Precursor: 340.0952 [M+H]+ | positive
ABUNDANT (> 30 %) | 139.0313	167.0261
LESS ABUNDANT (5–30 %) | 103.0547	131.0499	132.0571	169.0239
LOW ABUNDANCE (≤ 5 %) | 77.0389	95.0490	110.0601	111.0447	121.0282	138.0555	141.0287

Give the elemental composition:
C16H18ClNO5
Formula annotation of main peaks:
167.0261 C9H8ClO+, 139.0313 C8H8Cl+, 131.0499 C9H7O+, 103.0547 C8H7+, 95.0490 C6H7O+
Putative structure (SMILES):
O=C(NC1CCOc2c(Cl)cccc21)C1=CC(O)C(O)C(O)C1
Name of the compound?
(3R,4S,5R)-N-(8-chloro-3,4-dihydro-2H-1-benzopyran-4-yl)-3,4,5-trihydroxycyclohex-1-ene-1-carboxamide
Which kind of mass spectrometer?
Bruker timsTOF Pro 2
Which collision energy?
40 eV
Collision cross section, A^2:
181.4
